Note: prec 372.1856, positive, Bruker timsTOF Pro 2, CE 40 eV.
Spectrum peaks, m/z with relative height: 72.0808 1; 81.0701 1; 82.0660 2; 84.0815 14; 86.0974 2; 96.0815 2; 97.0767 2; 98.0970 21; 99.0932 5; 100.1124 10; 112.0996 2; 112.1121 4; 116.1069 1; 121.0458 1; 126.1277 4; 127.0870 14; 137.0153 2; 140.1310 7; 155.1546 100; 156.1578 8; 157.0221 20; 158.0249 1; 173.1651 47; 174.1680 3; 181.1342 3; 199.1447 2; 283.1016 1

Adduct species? [M+H]+. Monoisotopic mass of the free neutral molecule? 371.1776. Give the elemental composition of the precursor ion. C18H28ClFN3O2+. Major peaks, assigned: 173.1651 C9H21N2O+, 157.0221 C8H7ClF+, 155.1546 C9H19N2+, 98.0970 C6H12N+, 84.0815 C5H10N+. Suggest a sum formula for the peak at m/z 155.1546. C9H19N2+. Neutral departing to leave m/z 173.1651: C9H7ClFNO. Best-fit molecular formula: C18H27ClFN3O2. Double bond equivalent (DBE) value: 6. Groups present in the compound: alcohol, tertiary amine, urea, benzene ring, piperazine, aryl fluoride, aryl chloride. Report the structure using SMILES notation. CC(NC(=O)N1CCN(CC(C)(C)O)C(C)C1)c1c(F)cccc1Cl.
